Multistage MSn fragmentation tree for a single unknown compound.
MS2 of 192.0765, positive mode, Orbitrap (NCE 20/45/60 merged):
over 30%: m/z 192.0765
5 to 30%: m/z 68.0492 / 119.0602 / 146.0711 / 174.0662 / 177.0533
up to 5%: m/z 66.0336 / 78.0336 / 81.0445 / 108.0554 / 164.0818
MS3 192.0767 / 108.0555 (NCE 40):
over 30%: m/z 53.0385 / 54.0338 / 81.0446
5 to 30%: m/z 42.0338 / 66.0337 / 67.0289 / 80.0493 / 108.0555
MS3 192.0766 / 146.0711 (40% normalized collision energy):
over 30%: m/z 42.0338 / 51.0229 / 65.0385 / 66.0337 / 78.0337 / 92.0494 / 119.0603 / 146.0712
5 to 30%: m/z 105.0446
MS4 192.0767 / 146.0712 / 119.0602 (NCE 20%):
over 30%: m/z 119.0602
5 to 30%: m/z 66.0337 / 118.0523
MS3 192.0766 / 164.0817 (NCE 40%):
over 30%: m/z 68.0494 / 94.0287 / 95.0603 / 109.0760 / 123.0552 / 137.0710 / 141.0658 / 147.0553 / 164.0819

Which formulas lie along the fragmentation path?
C9H10N3O2+, minus CH2O2 gives C8H8N3+, minus CHN gives C7H7N2+
C9H10N3O2+, minus CO gives C8H10N3O+
ADDUCT	[M+H]+
FORMULA	C9H9N3O2
SMILES	O=C(O)c1cnc2cc(C)nn2c1C
